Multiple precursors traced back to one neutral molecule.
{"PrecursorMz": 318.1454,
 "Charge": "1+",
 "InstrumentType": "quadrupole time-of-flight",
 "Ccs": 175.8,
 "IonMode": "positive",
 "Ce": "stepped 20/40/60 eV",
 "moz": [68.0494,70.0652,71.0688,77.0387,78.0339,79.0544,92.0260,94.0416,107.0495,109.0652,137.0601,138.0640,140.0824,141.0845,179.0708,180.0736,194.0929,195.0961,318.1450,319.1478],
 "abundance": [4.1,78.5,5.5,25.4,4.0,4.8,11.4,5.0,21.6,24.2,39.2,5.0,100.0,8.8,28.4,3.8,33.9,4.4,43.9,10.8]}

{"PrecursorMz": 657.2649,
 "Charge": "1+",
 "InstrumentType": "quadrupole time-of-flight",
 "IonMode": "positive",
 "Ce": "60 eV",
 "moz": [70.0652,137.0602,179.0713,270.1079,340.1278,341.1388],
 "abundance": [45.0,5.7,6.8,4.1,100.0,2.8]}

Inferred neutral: 317.1381 from 318.1454 as [M+H]+; 317.1378 from 657.2649 as [2M+Na]+
1. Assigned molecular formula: C16H19N3O4
2. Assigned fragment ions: from the [2M+Na]+ precursor, 340.1278 C16H19N3NaO4+, 179.0713 C10H11O3+, 137.0602 C8H9O2+, 70.0652 C4H8N+
3. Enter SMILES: COc1ccc(OCCC(=O)N2CCCC2c2ncon2)cc1
